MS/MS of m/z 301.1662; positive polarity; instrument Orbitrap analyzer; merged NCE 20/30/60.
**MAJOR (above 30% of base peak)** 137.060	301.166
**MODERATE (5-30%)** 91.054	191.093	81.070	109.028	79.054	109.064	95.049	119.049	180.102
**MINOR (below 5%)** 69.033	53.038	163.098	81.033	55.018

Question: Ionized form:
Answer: [M+H]+
Question: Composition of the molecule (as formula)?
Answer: C16H20N4O2
Question: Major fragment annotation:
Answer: 191.093 C9H11N4O+; 137.060 C8H9O2+; 91.054 C7H7+
Question: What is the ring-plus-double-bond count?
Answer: 9
Question: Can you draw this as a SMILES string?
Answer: c1ccc(N2CCN(C(=O)c3occc3C(C)C)CC2)nn1
